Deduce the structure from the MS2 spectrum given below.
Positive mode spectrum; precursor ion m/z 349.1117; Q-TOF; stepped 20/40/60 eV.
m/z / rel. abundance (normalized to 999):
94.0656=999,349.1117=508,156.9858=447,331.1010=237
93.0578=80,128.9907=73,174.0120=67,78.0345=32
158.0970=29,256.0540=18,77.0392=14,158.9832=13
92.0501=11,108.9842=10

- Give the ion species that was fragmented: [M+H]+
- Give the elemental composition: C18H18ClFN2O2
- Molecular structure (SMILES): O=C(c1ccc(F)cc1Cl)N1CCC(O)(Cc2ccncc2)CC1
